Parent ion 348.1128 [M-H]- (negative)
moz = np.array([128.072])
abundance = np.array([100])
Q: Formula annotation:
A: C17H20ClN3O3
Q: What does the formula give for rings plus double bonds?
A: 9
Q: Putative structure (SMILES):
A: O=C(O)C1CCN(C(=O)NCCc2c[nH]c3c(Cl)cccc23)CC1
Q: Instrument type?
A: Bruker timsTOF Pro 2
Q: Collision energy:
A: 40 eV
Q: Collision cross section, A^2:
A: 175.7
